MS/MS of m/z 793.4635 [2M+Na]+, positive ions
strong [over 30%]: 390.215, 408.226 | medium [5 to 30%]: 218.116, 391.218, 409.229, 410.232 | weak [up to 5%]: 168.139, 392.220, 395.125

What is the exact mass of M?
385.2365
What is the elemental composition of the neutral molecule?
C22H31N3O3
Proposed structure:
CC(C)CC(C(=O)Nc1cccc(CN2CCCC2=O)c1)N1CCCCC1=O
Instrument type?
Bruker timsTOF Pro 2
Energy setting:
60 eV
CCS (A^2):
277.3
